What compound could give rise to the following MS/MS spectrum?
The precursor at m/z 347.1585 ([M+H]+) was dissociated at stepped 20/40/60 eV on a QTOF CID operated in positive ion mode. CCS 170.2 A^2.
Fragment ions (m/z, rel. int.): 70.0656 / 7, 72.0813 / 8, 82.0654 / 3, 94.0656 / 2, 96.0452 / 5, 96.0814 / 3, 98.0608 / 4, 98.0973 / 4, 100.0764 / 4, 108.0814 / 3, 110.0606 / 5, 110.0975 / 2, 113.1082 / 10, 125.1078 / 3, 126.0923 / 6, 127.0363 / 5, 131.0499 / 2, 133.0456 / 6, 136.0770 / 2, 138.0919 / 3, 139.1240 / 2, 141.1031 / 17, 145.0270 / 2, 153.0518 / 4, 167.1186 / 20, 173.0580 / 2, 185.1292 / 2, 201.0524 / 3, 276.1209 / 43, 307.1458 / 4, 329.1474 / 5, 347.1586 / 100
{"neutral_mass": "346.1504", "precursor_ion": "C16H22F3N2O3+", "diagnostic_ions": "70.0656 = pyrrolinium (proline/pyrrolidine immonium)", "formula": "C16H21F3N2O3", "rdbe": "6", "groups": "lactam; alcohol; tertiary amine; benzene ring; trifluoromethyl", "smiles": "CN1CCC(N(C)CC(O)COc2ccccc2C(F)(F)F)C1=O"}
